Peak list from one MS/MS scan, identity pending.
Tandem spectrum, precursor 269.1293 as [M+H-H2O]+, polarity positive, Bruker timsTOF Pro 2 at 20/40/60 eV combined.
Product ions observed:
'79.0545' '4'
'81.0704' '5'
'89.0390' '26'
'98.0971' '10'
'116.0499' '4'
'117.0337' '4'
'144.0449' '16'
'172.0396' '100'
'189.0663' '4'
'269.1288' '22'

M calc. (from [M+H-H2O]+): 269.1293 + 17.0033 = 286.1326 Da
A 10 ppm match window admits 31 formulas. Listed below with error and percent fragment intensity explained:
C8H20ClFN6O2 +2.0 ppm, 70%
C7H20FN6O3P +2.6 ppm, 77%
C16H18N2O3 +3.0 ppm, 91%
C10H19N6O2P +6.6 ppm, 31%
C9H15FN8O2 +8.3 ppm, 31%
C16H18N2O3 accounts for the largest share of fragment intensity and is selected (+3.0 ppm, RDBE 9).
The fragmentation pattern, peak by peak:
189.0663 C10H9N2O2+, loss of C6H8
172.0396 C10H6NO2+, loss of C6H11N
144.0449 C9H6NO+, loss of C7H11NO
98.0971 C6H12N+, loss of C10H5NO2
81.0704 C6H9+, loss of C10H8N2O2
The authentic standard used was N-[(1-hydroxycyclopentyl)methyl]-1-oxo-1,2-dihydroisoquinoline-4-carboxamide, C16H18N2O3, SMILES O=C(NCC1(O)CCCC1)c1c[nH]c(=O)c2ccccc12.
